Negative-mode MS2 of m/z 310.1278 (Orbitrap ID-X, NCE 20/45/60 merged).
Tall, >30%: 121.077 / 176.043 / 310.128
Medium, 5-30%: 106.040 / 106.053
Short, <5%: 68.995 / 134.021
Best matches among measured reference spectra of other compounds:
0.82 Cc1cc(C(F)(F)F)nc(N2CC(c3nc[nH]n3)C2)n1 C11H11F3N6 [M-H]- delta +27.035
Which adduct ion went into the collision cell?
[M-H]-
Formula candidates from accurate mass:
C14H16F3N5 (-2.3 ppm), C9H22N5O5P (-2.5 ppm), C11H17N7O4 (+2.8 ppm), C9H22FN7S2 (-3.7 ppm); 11 CHNOPSFCl formulas within 5 ppm
Which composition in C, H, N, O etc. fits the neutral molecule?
C14H16F3N5
Moieties:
piperidine; imidazole; pyrimidine; trifluoromethyl
Molecular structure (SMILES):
Cc1cc(C(F)(F)F)nc(N2CCC(c3ncc[nH]3)CC2)n1
